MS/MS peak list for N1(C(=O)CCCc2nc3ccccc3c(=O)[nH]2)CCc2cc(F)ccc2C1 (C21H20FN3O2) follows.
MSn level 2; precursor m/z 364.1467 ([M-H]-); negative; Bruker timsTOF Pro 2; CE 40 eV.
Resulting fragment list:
x <- c(159.0561, 171.0563, 213.0671)
relInt <- c(100.0, 8.1, 6.9)
ann <- c("C9H7N2O-", "C10H7N2O-", "C12H9N2O2-")
